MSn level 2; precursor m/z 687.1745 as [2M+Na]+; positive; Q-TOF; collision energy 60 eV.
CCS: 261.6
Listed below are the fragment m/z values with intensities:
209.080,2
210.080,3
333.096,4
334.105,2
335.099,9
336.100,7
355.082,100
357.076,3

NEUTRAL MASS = 332.0928
FORMULA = C17H17ClN2O3
FRAGMENTS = 355.082 C17H17ClN2NaO3+
RDBE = 10
SMILES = COc1cc(C(=O)N2CC3(CCCC3)c3cccc(Cl)c32)on1
